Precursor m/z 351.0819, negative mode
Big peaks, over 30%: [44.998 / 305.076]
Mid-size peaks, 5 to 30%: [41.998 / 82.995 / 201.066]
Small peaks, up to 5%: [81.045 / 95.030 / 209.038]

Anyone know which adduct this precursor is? [M+HCOO]-. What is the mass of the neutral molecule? 306.0838. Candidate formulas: C15H15FN2O2S (-0.4 ppm), C10H15F5N2OS (+3.8 ppm), C8H18ClF2N4O2P (+4.2 ppm); 31 CHNOPSFCl formulas within 5 ppm. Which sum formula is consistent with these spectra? C15H15FN2O2S. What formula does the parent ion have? C16H16FN2O4S-. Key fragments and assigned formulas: 305.076 C15H14FN2O2S-, 201.066 C11H9N2O2-, 95.030 C6H4F-, 82.995 C4H3S-, 41.998 CNO-. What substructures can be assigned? amide, benzene ring, thiophene, aryl fluoride. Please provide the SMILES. O=C(NCCCNC(=O)c1ccccc1F)c1cccs1. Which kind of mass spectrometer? Orbitrap ID-X. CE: stepped or merged NCE 15/20/60.
